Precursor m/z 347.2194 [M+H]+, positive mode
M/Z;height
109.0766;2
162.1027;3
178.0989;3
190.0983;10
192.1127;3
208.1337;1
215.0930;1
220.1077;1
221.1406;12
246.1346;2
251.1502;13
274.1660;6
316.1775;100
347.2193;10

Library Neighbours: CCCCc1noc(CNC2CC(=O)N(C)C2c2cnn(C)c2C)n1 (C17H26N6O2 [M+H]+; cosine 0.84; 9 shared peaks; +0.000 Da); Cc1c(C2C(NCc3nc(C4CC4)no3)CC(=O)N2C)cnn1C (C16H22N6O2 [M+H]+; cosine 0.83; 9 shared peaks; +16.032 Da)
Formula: C17H26N6O2
Groups: lactam, secondary amine, pyrazole
Smiles: n1cc(C2C(NCc3noc(C(C)(C)C)n3)CC(=O)N2C)c(C)n1C
Instrument: Bruker timsTOF Pro 2
Collision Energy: 20 eV
Ccs: 188.8
